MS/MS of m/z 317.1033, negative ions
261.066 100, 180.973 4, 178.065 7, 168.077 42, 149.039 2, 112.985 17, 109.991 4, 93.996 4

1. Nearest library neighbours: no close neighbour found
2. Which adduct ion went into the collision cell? [M-H]-
3. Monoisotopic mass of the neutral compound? 318.1110
4. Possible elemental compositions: C10H18N6O4S (-1.4 ppm), C15H18ClF3N2 (-1.5 ppm), C18H22OS2 (-2.0 ppm); 32 CHNOPSFCl formulas within 5 ppm
5. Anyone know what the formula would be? C10H18N6O4S
6. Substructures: amide; sulfonamide; piperazine
7. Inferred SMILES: CNS(=O)(=O)N1CCN(C(=O)Cn2ncn(C)c2=O)CC1
8. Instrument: Orbitrap ID-X
9. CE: NCE 20%
